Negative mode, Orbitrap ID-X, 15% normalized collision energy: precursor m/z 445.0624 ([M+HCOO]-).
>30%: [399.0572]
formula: C20H17ClN2O3S
smiles: O=C(Nc1ccc(Cl)c(N2CCCS2(=O)=O)c1)c1cccc2ccccc12
